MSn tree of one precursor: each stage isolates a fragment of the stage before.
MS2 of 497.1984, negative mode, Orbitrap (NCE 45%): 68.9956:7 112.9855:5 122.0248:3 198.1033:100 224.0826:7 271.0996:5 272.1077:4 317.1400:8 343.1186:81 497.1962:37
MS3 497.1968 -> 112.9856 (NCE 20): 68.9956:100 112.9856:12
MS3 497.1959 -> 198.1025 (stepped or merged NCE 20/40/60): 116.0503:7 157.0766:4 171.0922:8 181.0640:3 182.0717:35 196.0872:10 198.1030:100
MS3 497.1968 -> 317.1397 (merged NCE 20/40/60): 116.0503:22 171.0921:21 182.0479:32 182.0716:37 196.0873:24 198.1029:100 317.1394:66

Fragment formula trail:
C32H25N4O2- -(C20H13NO2)-> C12H12N3-
C32H25N4O2- -(C13H8O)-> C19H17N4O-
Q: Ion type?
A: [M-H]-
Q: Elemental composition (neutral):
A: C32H26N4O2
Q: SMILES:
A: Cc1nc2c([nH]1)CCN(C(=O)c1ccc(NC(=O)c3ccccc3-c3ccccc3)cc1)c1ccccc1-2
Q: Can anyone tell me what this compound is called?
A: Conivaptan
